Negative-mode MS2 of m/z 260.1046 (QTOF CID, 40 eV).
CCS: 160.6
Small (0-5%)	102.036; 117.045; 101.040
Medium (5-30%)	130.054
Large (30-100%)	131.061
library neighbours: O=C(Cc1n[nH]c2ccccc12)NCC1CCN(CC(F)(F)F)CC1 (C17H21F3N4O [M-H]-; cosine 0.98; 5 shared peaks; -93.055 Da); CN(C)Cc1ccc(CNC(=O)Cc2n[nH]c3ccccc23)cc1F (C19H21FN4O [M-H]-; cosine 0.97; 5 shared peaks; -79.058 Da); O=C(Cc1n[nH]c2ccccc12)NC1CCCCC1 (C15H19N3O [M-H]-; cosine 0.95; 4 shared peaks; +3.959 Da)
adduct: [M-H]-
formula: C13H15N3O3
fragments: 131.061 C8H7N2-; 130.054 C8H6N2-; 102.036 C7H4N-
smiles: O=C(Cc1n[nH]c2ccccc12)NCC1COCO1
name: N-[(1,3-dioxolan-4-yl)methyl]-2-(1H-indazol-3-yl)acetamide
